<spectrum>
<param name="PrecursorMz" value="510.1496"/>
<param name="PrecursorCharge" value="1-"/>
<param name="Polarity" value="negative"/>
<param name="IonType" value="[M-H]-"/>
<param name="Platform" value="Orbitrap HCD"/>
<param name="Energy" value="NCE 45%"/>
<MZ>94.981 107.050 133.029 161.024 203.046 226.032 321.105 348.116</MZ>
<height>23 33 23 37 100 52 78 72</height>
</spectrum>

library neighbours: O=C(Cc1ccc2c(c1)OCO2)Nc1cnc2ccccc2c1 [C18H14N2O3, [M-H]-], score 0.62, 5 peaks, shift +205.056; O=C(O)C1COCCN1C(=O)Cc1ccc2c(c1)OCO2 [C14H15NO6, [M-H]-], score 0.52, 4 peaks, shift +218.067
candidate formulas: C29H25N3O4S (+0.6 ppm), C27H27F2N3OS2 (+1.0 ppm), C22H28ClFN5O4P (+3.4 ppm), C22H22FN9O3S (+3.6 ppm), C14H32ClFN7O6PS (+4.7 ppm); 205 CHNOPSFCl formulas within 5 ppm
formula: C29H25N3O4S
smiles: Cc1ccccc1C(=O)N1CCc2cc(-c3nc(NC(=O)Cc4ccc5c(c4)OCO5)sc3C)ccc21
